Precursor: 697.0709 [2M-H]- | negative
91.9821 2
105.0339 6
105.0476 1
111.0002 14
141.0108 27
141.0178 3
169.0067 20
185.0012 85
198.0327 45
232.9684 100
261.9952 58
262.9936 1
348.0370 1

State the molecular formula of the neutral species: C13H16ClNO6S. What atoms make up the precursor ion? C26H31Cl2N2O12S2-. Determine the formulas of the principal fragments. 261.9952 C9H9ClNO4S-; 232.9684 C8H6ClO4S-; 169.0067 C8H6ClO2-; 141.0108 C7H6ClO-; 111.0002 C6H4Cl-. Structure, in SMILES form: OC(=O)C(CC)N(C)S(=O)(=O)c1ccc(C(=O)OC)c(Cl)c1. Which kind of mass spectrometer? Bruker timsTOF Pro 2. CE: 60 eV. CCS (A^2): 236.2.
